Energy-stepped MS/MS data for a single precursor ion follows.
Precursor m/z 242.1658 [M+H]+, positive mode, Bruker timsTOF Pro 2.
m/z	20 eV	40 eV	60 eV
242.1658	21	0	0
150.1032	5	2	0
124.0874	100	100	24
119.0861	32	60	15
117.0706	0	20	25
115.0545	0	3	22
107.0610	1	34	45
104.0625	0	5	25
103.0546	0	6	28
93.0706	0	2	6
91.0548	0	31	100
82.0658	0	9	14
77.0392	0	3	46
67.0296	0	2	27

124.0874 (C6H10N3+) dominates at low energy and 91.0548 (C7H7+) at high energy.
Annotate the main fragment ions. 124.0874 C6H10N3+; 119.0861 C9H11+; 117.0706 C9H9+; 115.0545 C9H7+; 107.0610 C6H7N2+; 104.0625 C8H8+; 103.0546 C8H7+; 91.0548 C7H7+. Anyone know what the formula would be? C15H19N3. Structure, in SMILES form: c1(C(C)Nc2nc(C)cc(C)n2)ccccc1C.
